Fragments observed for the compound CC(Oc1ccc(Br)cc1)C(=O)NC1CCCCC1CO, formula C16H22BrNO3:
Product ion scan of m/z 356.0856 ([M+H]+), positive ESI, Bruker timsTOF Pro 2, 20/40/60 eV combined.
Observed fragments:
91.0553 / 10 (C7H7+); 92.0640 / 8 (C7H8+); 93.0718 / 3 (C7H9+); 95.0862 / 27 (C7H11+); 110.0968 / 2 (C7H12N+); 112.1131 / 26 (C7H14N+); 120.0578 / 22 (C8H8O+); 154.9498 / 20 (C6H4Br+); 156.1391 / 11 (C9H18NO+); 166.1224 / 4 (C10H16NO+); 167.1311 / 20 (C10H17NO+); 170.9813 / 18 (C7H8Br+); 198.9758 / 100 (C8H8BrO+); 243.9975 / 37 (C9H11BrNO2+); 338.0754 / 45 (C16H21BrNO2+); 356.0857 / 70 (C16H23BrNO3+).
Ion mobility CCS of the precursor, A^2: 179.2
